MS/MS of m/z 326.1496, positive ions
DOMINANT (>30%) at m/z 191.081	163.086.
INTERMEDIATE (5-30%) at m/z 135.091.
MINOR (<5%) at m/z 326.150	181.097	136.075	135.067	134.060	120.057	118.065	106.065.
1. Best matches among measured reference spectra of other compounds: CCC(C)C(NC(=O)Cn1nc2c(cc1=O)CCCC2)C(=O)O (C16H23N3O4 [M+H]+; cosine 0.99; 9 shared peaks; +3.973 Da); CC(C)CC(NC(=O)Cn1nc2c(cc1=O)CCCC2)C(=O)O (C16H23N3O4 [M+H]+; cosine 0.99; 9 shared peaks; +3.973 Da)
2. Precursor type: [M+H]+
3. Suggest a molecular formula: C18H19N3O3
4. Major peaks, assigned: 191.081 C10H11N2O2+, 163.086 C9H11N2O+, 135.091 C8H11N2+, 135.067 C8H9NO+
5. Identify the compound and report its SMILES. CC(=O)c1ccc(NC(=O)Cn2nc3c(cc2=O)CCCC3)cc1
6. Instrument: Orbitrap ID-X
7. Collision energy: NCE 15/20/60 merged
